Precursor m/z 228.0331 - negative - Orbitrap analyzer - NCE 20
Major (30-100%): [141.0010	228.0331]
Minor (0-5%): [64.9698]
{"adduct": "[M-H]-", "candidate_formulas": "C12H8ClN3 (-1.3 ppm), C10H4FN5O (+1.7 ppm), C9H11NO4S (-2.2 ppm), C7H5F2N5O2 (-3.3 ppm); 7 CHNOPSFCl formulas within 5 ppm", "formula": "C9H11NO4S", "precursor_ion": "C9H10NO4S-", "rdbe": "5", "smiles": "CN(C)S(=O)(=O)c1ccccc1C(=O)O"}
